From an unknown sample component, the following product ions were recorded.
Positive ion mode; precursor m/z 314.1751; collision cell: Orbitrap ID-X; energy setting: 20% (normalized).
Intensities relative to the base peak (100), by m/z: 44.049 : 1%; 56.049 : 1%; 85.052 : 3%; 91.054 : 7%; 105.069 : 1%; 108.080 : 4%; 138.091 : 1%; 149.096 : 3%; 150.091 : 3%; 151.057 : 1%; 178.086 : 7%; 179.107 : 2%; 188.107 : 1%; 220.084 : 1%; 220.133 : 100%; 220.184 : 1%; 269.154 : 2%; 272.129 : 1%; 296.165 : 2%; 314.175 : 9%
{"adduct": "[M+H]+", "formula": "C19H23NO3", "smiles": "C(C)(C)c1ccc(OCC(=O)NCCOc2ccccc2)cc1"}
